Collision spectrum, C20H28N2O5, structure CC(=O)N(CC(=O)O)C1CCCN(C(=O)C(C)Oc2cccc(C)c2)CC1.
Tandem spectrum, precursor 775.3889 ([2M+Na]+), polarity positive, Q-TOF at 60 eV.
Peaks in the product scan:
|| m/z || RA || annotation ||
|| 106.077 || 5 || C8H10+ ||
|| 167.050 || 2 ||  ||
|| 207.139 || 3 ||  ||
|| 235.105 || 2 || C10H16N2NaO3+ ||
|| 291.132 || 2 || C13H20N2NaO4+ ||
|| 311.173 || 55 || C17H24N2NaO2+ ||
|| 357.179 || 8 || C18H26N2NaO4+ ||
|| 399.190 || 100 || C20H28N2NaO5+ ||
